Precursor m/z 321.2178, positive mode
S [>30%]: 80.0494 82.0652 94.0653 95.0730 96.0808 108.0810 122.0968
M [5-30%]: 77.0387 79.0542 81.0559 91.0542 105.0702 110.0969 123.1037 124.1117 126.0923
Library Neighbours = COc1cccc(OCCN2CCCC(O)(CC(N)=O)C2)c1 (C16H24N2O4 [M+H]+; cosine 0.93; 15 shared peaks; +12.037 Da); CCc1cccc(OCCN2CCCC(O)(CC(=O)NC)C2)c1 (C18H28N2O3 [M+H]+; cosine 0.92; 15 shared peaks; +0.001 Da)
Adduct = [M+H]+
Neutral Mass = 320.2100
Formula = C18H28N2O3
Fragments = 122.0968 C8H12N+; 108.0810 C7H10N+; 105.0702 C8H9+; 96.0808 C6H10N+; 95.0730 C6H9N+; 94.0653 C6H8N+; 82.0652 C5H8N+; 80.0494 C5H6N+
Name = 2-{1-[2-(2,5-dimethylphenoxy)ethyl]-3-hydroxypiperidin-3-yl}-N-methylacetamide
Smiles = CNC(=O)CC1(O)CCCN(CCOc2cc(C)ccc2C)C1
Instrument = Bruker timsTOF Pro 2
Collision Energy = 60 eV
Ccs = 179.6
